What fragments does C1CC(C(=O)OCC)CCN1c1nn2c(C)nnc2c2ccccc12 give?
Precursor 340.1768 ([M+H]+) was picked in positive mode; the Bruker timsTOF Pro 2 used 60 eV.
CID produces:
strong (>30%): 82.0654 [C5H8N+] 128.0714 [C6H10NO2+] 116.0504 212.0935 [C11H10N5+] 143.0607 185.0821 [C10H9N4+]
medium (5-30%): 129.0456 80.0498 [C5H6N+]
CCS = 184.7
